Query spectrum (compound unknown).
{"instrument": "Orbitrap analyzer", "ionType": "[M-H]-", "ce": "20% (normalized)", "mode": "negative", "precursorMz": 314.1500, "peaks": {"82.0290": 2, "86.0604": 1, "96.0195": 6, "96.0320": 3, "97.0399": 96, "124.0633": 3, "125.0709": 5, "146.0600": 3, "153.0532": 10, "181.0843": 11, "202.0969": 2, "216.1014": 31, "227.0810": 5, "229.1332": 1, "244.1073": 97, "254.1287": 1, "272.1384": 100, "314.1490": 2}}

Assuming [M-H]-, subtracting the adduct gives 314.1500 + 1.0073 = 315.1573 Da for the neutral.
Got 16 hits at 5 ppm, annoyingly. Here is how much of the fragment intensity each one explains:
C11H22N7O2P +0.1 ppm, 100%
C10H18FN9O2 +1.7 ppm, 100%
C17H21N3O3 -3.2 ppm, 100%
C8H23FN7O3P -3.6 ppm, 98%
Tied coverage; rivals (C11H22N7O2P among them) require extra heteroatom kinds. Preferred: C17H21N3O3, -3.2 ppm, RDBE 9.
Going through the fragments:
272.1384 C15H18N3O2-, loss of C2H2O
244.1073 C13H14N3O2-, loss of C4H6O
216.1014 C13H14NO2-, loss of C4H6N2O
181.0843 C8H11N3O2-, loss of C9H9O
97.0399 C4H5N2O-, loss of C13H15NO2
It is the C17H21N3O3 compound drawn as Cc1cc(NC(=O)C(Cc2ccccc2)NC(=O)C(C)C)no1.
